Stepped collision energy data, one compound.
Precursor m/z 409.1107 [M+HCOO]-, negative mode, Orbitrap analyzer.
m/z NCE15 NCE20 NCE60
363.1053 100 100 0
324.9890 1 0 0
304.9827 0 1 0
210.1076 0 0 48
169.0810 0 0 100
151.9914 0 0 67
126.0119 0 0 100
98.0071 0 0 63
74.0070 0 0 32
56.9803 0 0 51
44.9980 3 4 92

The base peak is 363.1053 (C17H20ClN4OS-) when the collision energy is low and 169.0810 (C8H13N2S-) when it is high.
1. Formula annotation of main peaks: 363.1053 C17H20ClN4OS-, 210.1076 C10H16N3S-, 169.0810 C8H13N2S-, 151.9914 C7H3ClNO-, 126.0119 C6H5ClN-, 98.0071 C4H4NS-
2. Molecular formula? C17H21ClN4OS
3. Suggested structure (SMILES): Cc1nc(CN2CCCN(C(=O)Nc3cccc(Cl)c3)CC2)cs1
